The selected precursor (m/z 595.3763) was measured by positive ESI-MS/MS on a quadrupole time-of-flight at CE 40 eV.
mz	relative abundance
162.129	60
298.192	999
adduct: [2M+H]+
formula: C18H23N3O
smiles: Cc1n[nH]c(C)c1CC(=O)N1CCCC1Cc1ccccc1
name: 1-(2-benzylpyrrolidin-1-yl)-2-(3,5-dimethyl-1H-pyrazol-4-yl)ethan-1-one
